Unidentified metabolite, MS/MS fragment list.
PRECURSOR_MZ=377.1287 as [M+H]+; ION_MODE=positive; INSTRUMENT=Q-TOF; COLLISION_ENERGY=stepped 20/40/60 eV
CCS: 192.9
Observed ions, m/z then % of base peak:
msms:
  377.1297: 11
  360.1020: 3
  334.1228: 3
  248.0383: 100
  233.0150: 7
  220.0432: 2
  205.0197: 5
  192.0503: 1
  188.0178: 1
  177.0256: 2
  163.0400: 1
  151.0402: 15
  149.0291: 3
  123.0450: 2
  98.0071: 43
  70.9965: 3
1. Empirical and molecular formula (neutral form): C17H20N4O4S
2. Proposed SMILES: N(C(N)=O)C1CCN(C(=O)c2ccc(OCc3cscn3)c(OC)c2)C1
3. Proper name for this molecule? (1-{3-methoxy-4-[(1,3-thiazol-4-yl)methoxy]benzoyl}pyrrolidin-3-yl)urea
